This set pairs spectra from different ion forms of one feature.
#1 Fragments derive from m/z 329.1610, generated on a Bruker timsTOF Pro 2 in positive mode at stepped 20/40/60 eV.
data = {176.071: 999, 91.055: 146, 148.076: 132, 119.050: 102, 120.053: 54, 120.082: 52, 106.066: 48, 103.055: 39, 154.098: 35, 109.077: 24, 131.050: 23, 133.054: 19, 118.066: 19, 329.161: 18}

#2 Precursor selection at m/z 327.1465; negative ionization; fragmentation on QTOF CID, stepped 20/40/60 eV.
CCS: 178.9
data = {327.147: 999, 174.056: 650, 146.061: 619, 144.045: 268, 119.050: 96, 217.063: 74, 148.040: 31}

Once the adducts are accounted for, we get 328.1537 from 329.1610 as [M+H]+, 328.1538 from 327.1465 as [M-H]-.
1. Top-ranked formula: C17H20N4O3
2. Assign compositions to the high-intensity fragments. from the [M+H]+ precursor, 176.071 C10H10NO2+, 148.076 C9H10NO+, 120.082 C8H10N+, 119.050 C8H7O+, 91.055 C7H7+
3. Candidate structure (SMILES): Cc1cc(C)n(CC(=O)NC(C)c2ccc3c(c2)NC(=O)CO3)n1
4. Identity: 2-(3,5-dimethyl-1H-pyrazol-1-yl)-N-[1-(3-oxo-3,4-dihydro-2H-1,4-benzoxazin-6-yl)ethyl]acetamide
